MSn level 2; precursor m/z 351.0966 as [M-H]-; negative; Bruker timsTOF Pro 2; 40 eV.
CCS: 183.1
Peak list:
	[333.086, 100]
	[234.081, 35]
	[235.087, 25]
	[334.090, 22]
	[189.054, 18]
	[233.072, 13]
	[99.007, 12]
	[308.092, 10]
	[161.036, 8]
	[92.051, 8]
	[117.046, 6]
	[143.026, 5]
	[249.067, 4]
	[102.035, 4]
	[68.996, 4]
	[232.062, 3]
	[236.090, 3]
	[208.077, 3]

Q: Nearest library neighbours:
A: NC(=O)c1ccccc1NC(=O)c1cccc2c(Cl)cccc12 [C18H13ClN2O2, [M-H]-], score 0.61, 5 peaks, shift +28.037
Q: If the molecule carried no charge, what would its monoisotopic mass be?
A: 352.1035
Q: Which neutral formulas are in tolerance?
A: C17H15F3N2O3 (+1.1 ppm), C14H17ClN6O3 (-3.4 ppm), C18H22FO2PS (-6.6 ppm), C10H18F2N8S2 (-7.1 ppm), C9H16F4N4O6 (+9.3 ppm); 106 CHNOPSFCl formulas within 10 ppm
Q: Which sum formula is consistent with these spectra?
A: C17H15F3N2O3
Q: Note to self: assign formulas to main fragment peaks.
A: 333.086 C17H12F3N2O2-, 235.087 C15H11N2O-, 189.054 C9H8F3O-
Q: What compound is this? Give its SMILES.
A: NC(=O)c1ccccc1NC(=O)c1ccc(COCC(F)(F)F)cc1
